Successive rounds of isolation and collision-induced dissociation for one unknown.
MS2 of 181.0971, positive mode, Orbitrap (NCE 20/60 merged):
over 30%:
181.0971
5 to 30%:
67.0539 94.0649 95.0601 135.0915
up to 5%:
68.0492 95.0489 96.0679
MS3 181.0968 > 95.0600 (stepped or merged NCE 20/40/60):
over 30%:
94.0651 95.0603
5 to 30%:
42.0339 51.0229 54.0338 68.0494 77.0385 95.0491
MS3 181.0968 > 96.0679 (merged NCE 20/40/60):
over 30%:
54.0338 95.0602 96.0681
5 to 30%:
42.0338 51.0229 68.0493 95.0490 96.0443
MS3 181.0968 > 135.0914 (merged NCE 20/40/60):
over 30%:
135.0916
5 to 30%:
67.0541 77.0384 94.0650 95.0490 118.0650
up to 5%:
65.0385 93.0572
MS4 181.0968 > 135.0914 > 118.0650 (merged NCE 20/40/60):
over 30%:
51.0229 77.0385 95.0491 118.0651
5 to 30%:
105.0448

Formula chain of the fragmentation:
C9H13N2O2+ -(C4H6O2)-> C5H7N2+
C9H13N2O2+ -(C4H5O2)-> C5H8N2+
C9H13N2O2+ -(CH2O2)-> C8H11N2+ -(H3N)-> C8H8N+
{"adduct": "[M+H]+", "formula": "C9H12N2O2", "smiles": "Cc1ncc2n1CCC(C(=O)O)C2"}
